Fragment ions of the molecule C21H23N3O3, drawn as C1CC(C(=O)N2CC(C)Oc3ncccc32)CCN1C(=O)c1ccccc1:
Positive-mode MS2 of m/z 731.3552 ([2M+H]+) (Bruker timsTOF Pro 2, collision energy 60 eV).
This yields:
major: 105.0340 [C7H5O+],151.0860 [C8H11N2O+],216.1036 [C13H14NO2+]
moderate: 188.1060 [C12H14NO+],366.1825 [C21H24N3O3+]
Collision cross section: 284.1
